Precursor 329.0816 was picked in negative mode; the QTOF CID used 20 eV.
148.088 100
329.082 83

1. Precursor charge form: [M-H]-
2. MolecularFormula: C16H15ClN4O2
3. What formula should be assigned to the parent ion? C16H14ClN4O2-
4. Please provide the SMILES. CCCn1nccc1NC(=O)c1cc(-c2cccc(Cl)c2)no1
5. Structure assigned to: 3-(3-chlorophenyl)-N-(1-propyl-1H-pyrazol-5-yl)-1,2-oxazole-5-carboxamide
